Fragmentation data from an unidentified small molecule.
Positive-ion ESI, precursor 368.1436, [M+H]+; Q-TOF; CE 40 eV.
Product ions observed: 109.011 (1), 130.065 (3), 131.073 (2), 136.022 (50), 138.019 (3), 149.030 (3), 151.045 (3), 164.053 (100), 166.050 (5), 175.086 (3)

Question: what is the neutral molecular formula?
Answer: C20H21N3O2S
Question: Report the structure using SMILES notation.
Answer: CC(=O)N1CCc2cc(NC(=O)CN3CCSc4ccccc43)ccc21
Question: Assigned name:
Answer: N-(1-acetyl-2,3-dihydro-1H-indol-5-yl)-2-(3,4-dihydro-2H-1,4-benzothiazin-4-yl)acetamide
